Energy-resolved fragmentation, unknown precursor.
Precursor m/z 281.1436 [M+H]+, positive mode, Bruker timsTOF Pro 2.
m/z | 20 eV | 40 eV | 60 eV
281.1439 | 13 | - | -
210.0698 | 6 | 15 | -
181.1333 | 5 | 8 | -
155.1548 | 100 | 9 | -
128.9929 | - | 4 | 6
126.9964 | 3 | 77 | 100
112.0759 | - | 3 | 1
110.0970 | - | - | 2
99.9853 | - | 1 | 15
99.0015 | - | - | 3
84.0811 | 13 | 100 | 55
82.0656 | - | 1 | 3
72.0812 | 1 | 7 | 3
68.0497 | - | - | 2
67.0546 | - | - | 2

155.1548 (C9H19N2+) rules the low-energy spectrum, and 126.9964 (C4H3N2OS+) rules the high-energy one.
FORMULA	C13H20N4OS
SMILES	O=C(Nc1nccs1)N1CCCC1CN1CCCC1
